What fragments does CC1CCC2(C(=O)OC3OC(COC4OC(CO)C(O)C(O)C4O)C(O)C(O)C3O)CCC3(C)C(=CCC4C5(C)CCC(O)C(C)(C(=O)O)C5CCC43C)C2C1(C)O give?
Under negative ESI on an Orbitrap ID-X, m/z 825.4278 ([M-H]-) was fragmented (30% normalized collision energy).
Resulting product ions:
[501.3203=1000 C30H45O6-, 221.0656=53 C8H13O7-, 179.0552=38 C6H11O6-, 119.0343=52 C4H7O4-, 101.0239=75 C4H5O3-, 89.0240=103 C3H5O3-, 71.0135=57 C3H3O2-, 59.0134=51 C2H3O2-]
